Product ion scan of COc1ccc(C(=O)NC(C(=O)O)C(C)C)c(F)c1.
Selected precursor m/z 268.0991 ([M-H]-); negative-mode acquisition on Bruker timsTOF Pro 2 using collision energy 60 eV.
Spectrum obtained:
Peak|ProductMz|Rel. Int.
1|75.0239|46.2
2|90.0110|16.8
3|91.0191|13.9
4|92.0262|15.1
5|105.0345|34.8
6|110.0172|50.8
7|111.0248|24.7
8|117.0202|9.7
9|118.0298|6.2
10|146.0250|100.0
11|159.0330|8.9
12|172.0427|2.1
13|174.0558|8.4
